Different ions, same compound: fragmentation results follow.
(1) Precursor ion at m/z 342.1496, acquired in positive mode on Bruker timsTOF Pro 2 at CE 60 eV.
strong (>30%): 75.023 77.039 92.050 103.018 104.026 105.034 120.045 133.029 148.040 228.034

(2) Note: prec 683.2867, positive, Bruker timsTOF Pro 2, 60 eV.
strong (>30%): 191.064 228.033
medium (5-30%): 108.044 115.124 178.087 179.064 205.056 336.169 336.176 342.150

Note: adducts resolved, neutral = 341.1423 from 342.1496 as [M+H]+; 341.1397 from 683.2867 as [2M+H]+.
Which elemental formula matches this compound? C15H23N3O4S
What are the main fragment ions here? from the [2M+H]+ precursor, 228.033 C9H10NO4S+, 178.087 C10H12NO2+, 115.124 C6H15N2+, 108.044 C6H6NO+
Best-matching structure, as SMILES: CNS(=O)(=O)c1cc(C(=O)N2CCN(C)CC2C)ccc1OC
